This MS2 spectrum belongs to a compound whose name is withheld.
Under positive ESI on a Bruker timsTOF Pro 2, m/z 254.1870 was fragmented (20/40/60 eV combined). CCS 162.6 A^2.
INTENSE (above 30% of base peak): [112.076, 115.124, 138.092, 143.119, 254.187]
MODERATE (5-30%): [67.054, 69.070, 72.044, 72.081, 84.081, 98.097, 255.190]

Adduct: [M+H]+
Neutral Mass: 253.1790
Precursor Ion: C13H24N3O2+
Formula: C13H23N3O2
Smiles: CC(C)C1C(=O)NCCN1C(=O)C1CCC(N)C1
